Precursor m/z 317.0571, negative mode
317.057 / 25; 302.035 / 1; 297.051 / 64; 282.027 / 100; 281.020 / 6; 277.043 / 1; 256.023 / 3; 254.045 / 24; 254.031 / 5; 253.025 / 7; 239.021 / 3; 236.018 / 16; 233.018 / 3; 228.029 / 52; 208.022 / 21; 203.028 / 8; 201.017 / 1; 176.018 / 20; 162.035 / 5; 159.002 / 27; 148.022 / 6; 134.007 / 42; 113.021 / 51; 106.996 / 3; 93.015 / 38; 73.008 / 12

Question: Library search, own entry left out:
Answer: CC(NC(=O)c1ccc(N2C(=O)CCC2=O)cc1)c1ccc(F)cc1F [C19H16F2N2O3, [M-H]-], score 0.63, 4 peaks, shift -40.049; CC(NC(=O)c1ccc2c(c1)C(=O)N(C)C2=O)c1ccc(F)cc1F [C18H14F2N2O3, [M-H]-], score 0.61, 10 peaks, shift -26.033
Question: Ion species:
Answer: [M-H]-
Question: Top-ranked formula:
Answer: C16H12F2N2OS
Question: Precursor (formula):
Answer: C16H11F2N2OS-
Question: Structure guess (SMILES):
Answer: CC(NC(=O)c1ccc2ncsc2c1)c1cccc(F)c1F
Question: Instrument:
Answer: Bruker timsTOF Pro 2
Question: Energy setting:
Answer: 20/40/60 eV combined
Question: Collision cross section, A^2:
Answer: 173.3
